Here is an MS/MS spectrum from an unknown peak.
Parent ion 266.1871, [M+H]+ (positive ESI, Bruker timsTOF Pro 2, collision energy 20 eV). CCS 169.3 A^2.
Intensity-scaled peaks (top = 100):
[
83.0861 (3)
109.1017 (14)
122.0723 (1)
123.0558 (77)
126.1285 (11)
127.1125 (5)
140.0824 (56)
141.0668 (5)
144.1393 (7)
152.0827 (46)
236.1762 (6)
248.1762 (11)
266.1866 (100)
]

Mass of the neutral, [M+H]+ basis: 266.1871 - 1.0073 = 265.1798 Da
Against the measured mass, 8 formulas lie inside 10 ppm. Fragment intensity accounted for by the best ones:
C11H24FN3O3 -1.3 ppm, 18%
C14H23N3O2 +3.0 ppm, 100%
C12H28NO3P -3.2 ppm, 11%
C9H24ClN7 +6.2 ppm, 59%
C11H27N3O2S -9.7 ppm, 11%
Discriminating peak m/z 248.1762: C14H23N3O2 explains as C14H22N3O+; C9H24ClN7 has no candidate.
Highest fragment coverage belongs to C14H23N3O2, which deviates by +3.0 ppm and has RDBE 5.
Fragments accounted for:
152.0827 C7H10N3O+, loss of C7H14O
140.0824 C6H10N3O+, loss of C8H14O
126.1285 C8H16N+, loss of C6H8N2O2
123.0558 C6H7N2O+, loss of C8H17NO
109.1017 C8H13+, loss of C6H11N3O2
Conclusion: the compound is CCc1nc(C(=O)NCC2CCOC2C(C)C)c[nH]1, formula C14H23N3O2.
